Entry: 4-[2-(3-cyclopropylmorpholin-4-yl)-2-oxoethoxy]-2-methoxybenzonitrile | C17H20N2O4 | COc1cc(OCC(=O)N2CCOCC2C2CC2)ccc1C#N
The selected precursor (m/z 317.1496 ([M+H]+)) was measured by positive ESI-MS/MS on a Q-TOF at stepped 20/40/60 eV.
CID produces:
mass, Intensity %, annotation
77.039, 17, C6H5+
82.066, 14, C5H8N+
85.053, 62, C4H7NO+
117.021, 30, C7H3NO+
162.055, 34, C9H8NO2+
169.110, 52, C9H15NO2+
233.092, 100, C12H13N2O3+
317.150, 60, C17H21N2O4+
CCS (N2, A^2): 184.3
